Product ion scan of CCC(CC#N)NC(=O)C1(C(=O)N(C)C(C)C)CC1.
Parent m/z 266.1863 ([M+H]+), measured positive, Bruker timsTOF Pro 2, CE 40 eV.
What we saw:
Product m/z	69.0340	82.0658	97.0291	100.0763	108.0448	112.0394	125.0717	126.0553
I(rel)	477	618	543	151	124	189	568	999
ann	C4H5O+	C5H8N+	C5H5O2+	C5H10NO+	C6H6NO+	C5H6NO2+	C6H9N2O+	C6H8NO2+
Ion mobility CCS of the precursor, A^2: 161.6
